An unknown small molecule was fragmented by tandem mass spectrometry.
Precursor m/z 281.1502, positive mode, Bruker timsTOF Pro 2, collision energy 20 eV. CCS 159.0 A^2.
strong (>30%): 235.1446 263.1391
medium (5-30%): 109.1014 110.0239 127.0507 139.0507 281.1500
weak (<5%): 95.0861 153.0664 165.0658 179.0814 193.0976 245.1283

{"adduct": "[M+H]+", "precursor_ion": "C14H21N2O4+", "neutral_losses": "H2O (water) to 263.1391; CH2O2 (formic acid (or H2O + CO)) to 235.1446", "formula": "C14H20N2O4", "smiles": "c1(C(=O)N2CCCC(C(C)(C)C(=O)O)C2)ncoc1C"}
